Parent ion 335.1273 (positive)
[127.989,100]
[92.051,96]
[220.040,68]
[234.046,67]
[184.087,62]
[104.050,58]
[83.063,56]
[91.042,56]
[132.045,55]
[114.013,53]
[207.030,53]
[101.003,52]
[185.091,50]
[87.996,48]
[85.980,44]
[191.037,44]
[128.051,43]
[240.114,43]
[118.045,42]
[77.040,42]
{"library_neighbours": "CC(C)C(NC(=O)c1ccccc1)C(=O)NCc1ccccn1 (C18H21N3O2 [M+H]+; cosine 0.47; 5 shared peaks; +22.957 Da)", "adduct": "[M+H]+", "candidate_formulas": "C16H19ClN4O2 (+1.1 ppm), C10H20F2N2O8 (+3.7 ppm), C15H20F2O6 (-8.3 ppm); 76 CHNOPSFCl formulas within 10 ppm", "formula": "C16H19ClN4O2", "diagnostic_ions": "77.040 = phenyl", "smiles": "O=c1c(Cl)c(N2CCN(CCO)CC2)cnn1-c1ccccc1", "instrument": "Bruker timsTOF Pro 2", "collision_energy": "60 eV", "ccs": "177.9"}
